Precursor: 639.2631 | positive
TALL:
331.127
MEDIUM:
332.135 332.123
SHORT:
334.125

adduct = [2M+Na]+
formula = C15H20N2O5
fragments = 331.127 C15H20N2NaO5+
instrument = Bruker timsTOF Pro 2
collision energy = 20 eV
ccs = 247.7
